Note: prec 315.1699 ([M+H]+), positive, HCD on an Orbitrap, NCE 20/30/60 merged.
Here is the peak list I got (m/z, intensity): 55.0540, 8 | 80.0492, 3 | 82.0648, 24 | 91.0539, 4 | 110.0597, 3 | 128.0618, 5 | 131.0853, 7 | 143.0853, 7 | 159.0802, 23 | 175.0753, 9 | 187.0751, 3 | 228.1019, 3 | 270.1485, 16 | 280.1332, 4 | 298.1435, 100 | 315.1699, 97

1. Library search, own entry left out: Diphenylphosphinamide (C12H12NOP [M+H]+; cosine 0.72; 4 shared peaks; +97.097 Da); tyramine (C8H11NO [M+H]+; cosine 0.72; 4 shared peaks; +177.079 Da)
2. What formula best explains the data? C18H22N2O3
3. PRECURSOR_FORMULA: C18H23N2O3+
4. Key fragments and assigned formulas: 298.1435 C18H20NO3+, 270.1485 C17H20NO2+, 175.0753 C11H11O2+, 159.0802 C11H11O+, 143.0853 C11H11+, 131.0853 C10H11+, 82.0648 C5H8N+, 55.0540 C4H7+
5. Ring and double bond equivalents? 9
6. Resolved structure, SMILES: Cc1ccc2c(CN3CCC(C(N)=O)CC3)cc(=O)oc2c1C
